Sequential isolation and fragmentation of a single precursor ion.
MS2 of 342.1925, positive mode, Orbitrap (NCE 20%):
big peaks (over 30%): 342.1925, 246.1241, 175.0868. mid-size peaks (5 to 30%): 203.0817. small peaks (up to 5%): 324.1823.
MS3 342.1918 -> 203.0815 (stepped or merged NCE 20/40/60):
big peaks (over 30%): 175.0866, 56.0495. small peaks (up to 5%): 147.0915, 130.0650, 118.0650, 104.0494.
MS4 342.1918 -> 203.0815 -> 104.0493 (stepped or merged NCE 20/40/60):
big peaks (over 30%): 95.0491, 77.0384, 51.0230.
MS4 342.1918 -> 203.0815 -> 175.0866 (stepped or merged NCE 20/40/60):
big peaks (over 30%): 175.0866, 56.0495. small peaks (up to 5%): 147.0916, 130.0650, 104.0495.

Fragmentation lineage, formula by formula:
C18H24N5O2+ -(C7H13N3)-> C11H11N2O2+ -(C4H5NO2)-> C7H6N+
C18H24N5O2+ -(C7H13N3)-> C11H11N2O2+ -(CO)-> C10H11N2O+
ADDUCT	[M+H]+
FORMULA	C18H23N5O2
SMILES	Cc1cc(C)n(CCNC(=O)CN2CCN(c3ccccc3)C2=O)n1
